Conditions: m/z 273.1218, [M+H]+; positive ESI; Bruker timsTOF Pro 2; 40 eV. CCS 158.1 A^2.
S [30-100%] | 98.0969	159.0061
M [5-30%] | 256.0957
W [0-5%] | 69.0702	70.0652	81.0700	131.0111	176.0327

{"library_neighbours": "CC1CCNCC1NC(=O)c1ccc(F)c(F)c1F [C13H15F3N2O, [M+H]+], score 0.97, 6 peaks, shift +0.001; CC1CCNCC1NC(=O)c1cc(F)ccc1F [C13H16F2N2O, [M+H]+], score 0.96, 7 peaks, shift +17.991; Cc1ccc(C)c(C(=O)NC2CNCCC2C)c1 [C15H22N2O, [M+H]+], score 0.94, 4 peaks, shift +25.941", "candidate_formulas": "C9H17N6O2P (-2.0 ppm), C10H17ClN6O (-2.6 ppm), C13H15F3N2O (+3.2 ppm), C13H18F2N2S (-5.0 ppm), C16H14F2N2 (+7.4 ppm); 29 CHNOPSFCl formulas within 10 ppm", "formula": "C13H15F3N2O", "fragments": "256.0957 C13H13F3NO+, 159.0061 C7H2F3O+, 131.0111 C6H2F3+, 98.0969 C6H12N+", "rdbe": "6", "name": "2,4,6-trifluoro-N-(4-methylpiperidin-3-yl)benzamide", "smiles": "CC1CCNCC1NC(=O)c1c(F)cc(F)cc1F"}
